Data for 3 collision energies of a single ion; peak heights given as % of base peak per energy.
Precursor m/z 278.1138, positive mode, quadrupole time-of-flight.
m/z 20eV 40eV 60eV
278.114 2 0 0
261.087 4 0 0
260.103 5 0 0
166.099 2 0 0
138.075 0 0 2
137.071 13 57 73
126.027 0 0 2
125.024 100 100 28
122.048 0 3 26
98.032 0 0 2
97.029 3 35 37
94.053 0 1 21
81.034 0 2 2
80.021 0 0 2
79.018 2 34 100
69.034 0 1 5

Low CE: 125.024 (C6H5O3+) most intense. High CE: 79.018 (C5H3O+) most intense.
adduct	[M+H]+
fragments	137.071 C7H9N2O+, 125.024 C6H5O3+, 122.048 C6H6N2O+, 97.029 C5H5O2+, 94.053 C5H6N2+, 79.018 C5H3O+
formula	C13H15N3O4
smiles	CC(C)c1cc(C(=O)NCc2ccc(C(=O)O)o2)n[nH]1
